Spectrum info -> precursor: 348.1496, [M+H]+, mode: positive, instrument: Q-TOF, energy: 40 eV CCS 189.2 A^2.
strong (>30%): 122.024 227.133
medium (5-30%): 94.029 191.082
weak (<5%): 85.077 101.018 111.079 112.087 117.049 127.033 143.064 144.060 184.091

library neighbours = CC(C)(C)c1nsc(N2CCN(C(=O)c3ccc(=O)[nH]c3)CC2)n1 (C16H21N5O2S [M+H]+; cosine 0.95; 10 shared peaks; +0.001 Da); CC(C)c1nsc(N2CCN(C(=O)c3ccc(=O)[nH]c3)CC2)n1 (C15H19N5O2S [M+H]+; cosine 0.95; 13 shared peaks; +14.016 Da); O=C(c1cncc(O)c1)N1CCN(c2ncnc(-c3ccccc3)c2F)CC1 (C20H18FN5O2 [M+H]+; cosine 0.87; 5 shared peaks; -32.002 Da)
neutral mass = 347.1416
candidate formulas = C16H27ClNO3P (+1.8 ppm), C16H21N5O2S (+2.1 ppm), C13H19F6N3O (-2.6 ppm); 65 CHNOPSFCl formulas within 10 ppm
formula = C16H21N5O2S
smiles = n1c(CC(C)C)nsc1N1CCN(C(=O)c2ccc(=O)[nH]c2)CC1
name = 5-{4-[3-(2-methylpropyl)-1,2,4-thiadiazol-5-yl]piperazine-1-carbonyl}-1,2-dihydropyridin-2-one
